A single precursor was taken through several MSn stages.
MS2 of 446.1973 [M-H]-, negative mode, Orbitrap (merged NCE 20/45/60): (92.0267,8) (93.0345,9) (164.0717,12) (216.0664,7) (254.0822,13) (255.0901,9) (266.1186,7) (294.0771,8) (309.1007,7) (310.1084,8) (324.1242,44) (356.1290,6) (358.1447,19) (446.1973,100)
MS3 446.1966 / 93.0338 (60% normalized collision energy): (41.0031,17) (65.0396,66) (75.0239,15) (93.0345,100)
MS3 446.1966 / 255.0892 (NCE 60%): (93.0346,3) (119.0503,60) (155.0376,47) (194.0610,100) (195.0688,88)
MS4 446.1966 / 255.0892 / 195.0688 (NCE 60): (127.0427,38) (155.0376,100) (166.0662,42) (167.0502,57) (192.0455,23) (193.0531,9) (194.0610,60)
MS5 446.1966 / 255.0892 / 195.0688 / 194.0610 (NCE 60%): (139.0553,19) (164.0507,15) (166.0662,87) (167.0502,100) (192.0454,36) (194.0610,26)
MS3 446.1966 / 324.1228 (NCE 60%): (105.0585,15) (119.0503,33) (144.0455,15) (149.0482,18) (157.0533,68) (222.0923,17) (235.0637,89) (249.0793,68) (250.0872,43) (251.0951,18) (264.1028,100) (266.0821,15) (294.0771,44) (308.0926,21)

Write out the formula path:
C27H28NO5-, minus C21H23NO4 gives C6H5O-
C27H28NO5-, minus C12H15O2 gives C15H13NO3-, minus C2H4O2 gives C13H9NO-, minus H gives C13H8NO-
C27H28NO5-, minus C8H10O gives C19H18NO4-
- Write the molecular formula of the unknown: C27H29NO5
- Write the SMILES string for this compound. CCOc1ccc(C2C(C(=O)OC)=C(C)NC3=C2C(=O)CC(c2ccc(OC)cc2)C3)cc1
- Compound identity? methyl 4-(4-ethoxyphenyl)-7-(4-methoxyphenyl)-2-methyl-5-oxo-1,4,5,6,7,8-hexahydroquinoline-3-carboxylate
